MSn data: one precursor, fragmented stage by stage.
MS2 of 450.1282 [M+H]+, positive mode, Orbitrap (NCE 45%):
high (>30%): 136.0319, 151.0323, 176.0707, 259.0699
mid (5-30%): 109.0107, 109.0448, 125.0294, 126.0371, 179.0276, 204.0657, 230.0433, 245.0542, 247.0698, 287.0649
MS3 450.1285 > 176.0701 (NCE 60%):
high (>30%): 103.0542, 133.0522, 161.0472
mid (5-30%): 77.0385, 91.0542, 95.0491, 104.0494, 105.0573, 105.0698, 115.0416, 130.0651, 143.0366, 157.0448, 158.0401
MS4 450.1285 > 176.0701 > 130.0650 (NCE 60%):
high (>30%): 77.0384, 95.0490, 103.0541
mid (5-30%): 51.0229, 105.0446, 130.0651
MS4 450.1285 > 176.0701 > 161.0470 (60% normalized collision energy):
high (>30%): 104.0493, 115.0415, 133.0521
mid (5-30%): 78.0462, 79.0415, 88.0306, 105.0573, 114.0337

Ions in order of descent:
C24H21FN3O3S+ -(C14H11FN2OS)-> C10H10NO2+ -(CH2O2)-> C9H8N+
C24H21FN3O3S+ -(C14H11FN2OS)-> C10H10NO2+ -(CH3)-> C9H7NO2+
Formula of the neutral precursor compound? C24H20FN3O3S
2D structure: O(CC(=O)N1N=C(c2cccs2)CC1c1ccc(F)cc1)c1cccc2c1CCNC2=O
